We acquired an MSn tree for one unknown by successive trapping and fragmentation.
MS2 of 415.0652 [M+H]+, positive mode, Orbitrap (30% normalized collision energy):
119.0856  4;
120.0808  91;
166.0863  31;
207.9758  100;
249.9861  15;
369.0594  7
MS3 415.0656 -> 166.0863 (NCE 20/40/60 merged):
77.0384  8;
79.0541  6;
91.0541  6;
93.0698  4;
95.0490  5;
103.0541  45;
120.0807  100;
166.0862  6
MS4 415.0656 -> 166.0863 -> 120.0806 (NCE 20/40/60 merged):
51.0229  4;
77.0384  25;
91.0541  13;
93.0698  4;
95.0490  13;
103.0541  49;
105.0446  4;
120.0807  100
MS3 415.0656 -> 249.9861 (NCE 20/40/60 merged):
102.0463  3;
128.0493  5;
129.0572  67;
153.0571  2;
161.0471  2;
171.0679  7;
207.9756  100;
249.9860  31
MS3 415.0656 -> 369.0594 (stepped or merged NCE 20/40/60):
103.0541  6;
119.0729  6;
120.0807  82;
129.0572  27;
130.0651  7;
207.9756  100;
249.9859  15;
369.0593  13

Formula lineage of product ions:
C20H20BrN2O3+ -(C11H8BrNO)-> C9H12NO2+ -(CH2O2)-> C8H10N+
C20H20BrN2O3+ -(C9H11NO2)-> C11H9BrNO+
C20H20BrN2O3+ -(CH2O2)-> C19H18BrN2O+
- Molecular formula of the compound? C20H19BrN2O3
- Name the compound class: Amino acids, peptides, and analogues
- Structural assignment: O=C(CCn1ccc2c(Br)cccc21)NC(Cc1ccccc1)C(=O)O
